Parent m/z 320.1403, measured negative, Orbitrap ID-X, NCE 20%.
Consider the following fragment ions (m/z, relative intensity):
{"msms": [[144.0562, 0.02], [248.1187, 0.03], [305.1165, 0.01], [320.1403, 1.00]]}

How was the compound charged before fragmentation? [M-H]-. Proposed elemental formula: C19H19N3O2. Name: ethyl 4-[(1-phenylethyl)amino]quinazoline-2-carboxylate. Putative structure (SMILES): CCOC(=O)c1nc(NC(C)c2ccccc2)c2ccccc2n1.
